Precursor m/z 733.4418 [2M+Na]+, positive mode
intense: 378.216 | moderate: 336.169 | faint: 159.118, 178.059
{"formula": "C21H29N3O2", "smiles": "CC(C)c1noc(CCCC(=O)NC2c3ccccc3CCC2(C)C)n1", "instrument": "Bruker timsTOF Pro 2", "collision_energy": "60 eV", "ccs": "265.9"}
